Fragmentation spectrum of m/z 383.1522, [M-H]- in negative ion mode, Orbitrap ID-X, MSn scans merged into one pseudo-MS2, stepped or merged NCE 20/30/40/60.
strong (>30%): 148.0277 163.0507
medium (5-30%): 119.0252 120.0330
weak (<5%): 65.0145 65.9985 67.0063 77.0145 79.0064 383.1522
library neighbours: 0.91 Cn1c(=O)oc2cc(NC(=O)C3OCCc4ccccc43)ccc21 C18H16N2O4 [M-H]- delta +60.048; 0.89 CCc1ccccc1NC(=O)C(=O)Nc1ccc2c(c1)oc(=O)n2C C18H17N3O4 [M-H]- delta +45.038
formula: C20H21FN4O3
fragments: 163.0507 C8H7N2O2-, 148.0277 C7H4N2O2-, 120.0330 C6H4N2O-, 119.0252 C6H3N2O-
smiles: Cn1c(=O)oc2cc(NC(=O)NCC3CCN(c4ccc(F)cc4)C3)ccc21
name: 1-{[1-(4-fluorophenyl)pyrrolidin-3-yl]methyl}-3-(3-methyl-2-oxo-2,3-dihydro-1,3-benzoxazol-6-yl)urea
